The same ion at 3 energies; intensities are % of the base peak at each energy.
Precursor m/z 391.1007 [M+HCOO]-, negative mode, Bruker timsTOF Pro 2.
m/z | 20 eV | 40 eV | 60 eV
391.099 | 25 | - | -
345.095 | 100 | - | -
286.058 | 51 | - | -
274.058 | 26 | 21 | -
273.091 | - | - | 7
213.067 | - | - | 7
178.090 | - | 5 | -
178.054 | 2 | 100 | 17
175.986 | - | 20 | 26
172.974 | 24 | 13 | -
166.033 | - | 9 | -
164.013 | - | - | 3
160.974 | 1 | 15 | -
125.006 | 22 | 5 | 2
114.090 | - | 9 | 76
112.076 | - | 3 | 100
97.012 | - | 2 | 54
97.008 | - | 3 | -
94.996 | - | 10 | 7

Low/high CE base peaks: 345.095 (C14H21N2O4S2-) / 112.076 (C6H10NO-).
- What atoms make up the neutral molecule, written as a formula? C14H22N2O4S2
- SMILES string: O=S(=O)(c1ccc(CCNC(C)=O)s1)N1CC(C)C(CO)C1
